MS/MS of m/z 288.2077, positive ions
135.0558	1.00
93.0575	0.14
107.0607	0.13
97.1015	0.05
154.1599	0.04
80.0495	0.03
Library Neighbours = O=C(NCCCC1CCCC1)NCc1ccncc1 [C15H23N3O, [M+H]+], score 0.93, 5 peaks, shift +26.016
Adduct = [M+H]+
Neutral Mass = 287.1998
Candidate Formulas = C17H25N3O (+2.3 ppm), C15H30NO2P (-3.5 ppm), C12H25F4N3 (+6.8 ppm), C10H22FN9 (+7.7 ppm); 8 CHNOPSFCl formulas within 10 ppm
Formula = C17H25N3O
Precursor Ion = C17H26N3O+
Fragments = 154.1599 C10H20N+; 135.0558 C7H7N2O+; 107.0607 C6H7N2+; 97.1015 C7H13+; 93.0575 C6H7N+; 80.0495 C5H6N+
Smiles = c1cc(CNC(=O)N(CC=C)CC2CCCCC2)ccn1
Name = 3-(cyclohexylmethyl)-3-(prop-2-en-1-yl)-1-[(pyridin-4-yl)methyl]urea
Instrument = Bruker timsTOF Pro 2
Collision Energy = 40 eV
Ccs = 179.2
